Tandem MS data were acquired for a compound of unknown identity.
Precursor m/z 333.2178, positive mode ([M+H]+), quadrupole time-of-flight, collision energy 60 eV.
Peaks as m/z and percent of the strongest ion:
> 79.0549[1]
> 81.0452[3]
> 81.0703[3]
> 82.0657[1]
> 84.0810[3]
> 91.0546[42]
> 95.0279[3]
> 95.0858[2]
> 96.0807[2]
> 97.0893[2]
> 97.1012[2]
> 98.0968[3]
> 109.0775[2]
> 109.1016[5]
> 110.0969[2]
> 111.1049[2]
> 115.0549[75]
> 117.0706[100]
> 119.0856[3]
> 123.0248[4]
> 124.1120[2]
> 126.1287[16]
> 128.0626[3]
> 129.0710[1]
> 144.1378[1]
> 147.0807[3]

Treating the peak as [M+H]+ leaves a neutral of 333.2178 - 1.0073 = 332.2105 Da.
Formula: C19H28N2O3, +1.6 ppm, RDBE 7 (one of 18 candidates at 10 ppm).
The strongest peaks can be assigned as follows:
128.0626 C10H8+, loss of C9H21N2O3
126.1287 C8H16N+, loss of C11H13NO3
117.0706 C9H9+, loss of C10H20N2O3
115.0549 C9H7+, loss of C10H22N2O3
109.1016 C8H13+, loss of C11H16N2O3
91.0546 C7H7+, loss of C12H22N2O3; benzyl/tropylium
84.0810 C5H10N+, loss of C14H19NO3
81.0452 C4H5N2+, loss of C15H24O3
Likely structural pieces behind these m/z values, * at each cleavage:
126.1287 *C1CCN(*)CC(C)(C)C1
Hence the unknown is CC1(C)CC(O)CCN(C(=O)NCc2cccc3c2CCOC3)C1, corresponding to C19H28N2O3.
